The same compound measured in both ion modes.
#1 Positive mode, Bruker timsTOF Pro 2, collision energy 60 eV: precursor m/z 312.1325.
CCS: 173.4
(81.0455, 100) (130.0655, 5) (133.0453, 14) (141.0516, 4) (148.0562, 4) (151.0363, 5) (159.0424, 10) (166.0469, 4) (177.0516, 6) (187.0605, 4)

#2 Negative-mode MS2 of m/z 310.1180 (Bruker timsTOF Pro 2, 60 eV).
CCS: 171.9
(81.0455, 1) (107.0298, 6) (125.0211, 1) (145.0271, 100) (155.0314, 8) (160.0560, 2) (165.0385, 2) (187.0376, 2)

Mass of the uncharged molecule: 311.1252 from 312.1325 as [M+H]+, 311.1253 from 310.1180 as [M-H]-.
{"formula": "C15H16F3N3O", "fragments": "from the [M-H]- precursor, 155.0314 C8H5F2O-; 145.0271 C7H4F3-; 107.0298 C7H4F-", "smiles": "O1CCN(Cc2c[nH]cn2)CC1c1ccc(C(F)(F)F)cc1"}
